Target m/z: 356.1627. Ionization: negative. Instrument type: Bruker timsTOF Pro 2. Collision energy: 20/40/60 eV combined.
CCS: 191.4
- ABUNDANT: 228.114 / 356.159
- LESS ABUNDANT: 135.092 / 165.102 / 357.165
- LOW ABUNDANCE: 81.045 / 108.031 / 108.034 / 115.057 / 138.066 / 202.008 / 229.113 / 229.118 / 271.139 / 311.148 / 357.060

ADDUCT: [M-H]-
FORMULA: C19H23N3O4
GROUPS: carboxylic acid, amide, benzene ring, pyrazole
SMILES: Cc1c(C(=O)N(C)Cc2ccc(C(=O)O)cc2)cnn1C1CCOCC1
